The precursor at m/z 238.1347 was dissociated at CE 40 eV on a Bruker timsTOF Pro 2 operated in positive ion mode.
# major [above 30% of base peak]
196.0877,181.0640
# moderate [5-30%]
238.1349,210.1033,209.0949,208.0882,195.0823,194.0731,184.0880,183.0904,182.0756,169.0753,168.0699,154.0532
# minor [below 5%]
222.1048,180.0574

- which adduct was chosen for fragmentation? [M+H]+
- Losses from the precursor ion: C2H4 (ethylene) to 210.1033
- Elemental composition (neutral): C15H15N3
- 2D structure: Cc1cccc2c(N3CCCC3)c(C#N)cnc12
